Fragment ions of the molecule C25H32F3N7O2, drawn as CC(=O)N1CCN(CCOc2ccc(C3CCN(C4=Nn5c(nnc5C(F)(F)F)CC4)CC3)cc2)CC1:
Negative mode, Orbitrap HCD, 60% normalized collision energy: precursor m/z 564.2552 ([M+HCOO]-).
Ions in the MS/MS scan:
| m/z | rel. int. |
|---|---|
| 44.9978 | 100 |
| 187.0235 | 57 |
| 189.0392 | 13 |
| 149.0206 | 12 |
| 159.0174 | 9 |
| 160.0127 | 7 |
| 230.0663 | 4 |
